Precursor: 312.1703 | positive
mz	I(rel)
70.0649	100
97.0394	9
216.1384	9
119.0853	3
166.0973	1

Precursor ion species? [M+H]+. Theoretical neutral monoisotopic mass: 311.1634. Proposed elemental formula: C18H21N3O2. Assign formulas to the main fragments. 216.1384 C14H18NO+; 119.0853 C9H11+; 97.0394 C4H5N2O+; 70.0649 C4H8N+. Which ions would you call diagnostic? 70.0649 = pyrrolinium (proline/pyrrolidine immonium). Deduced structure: C(Cc1cccc(C)c1)C(=O)N1CCC(Oc2ncccn2)C1. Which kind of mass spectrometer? Orbitrap ID-X. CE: 30% (normalized).
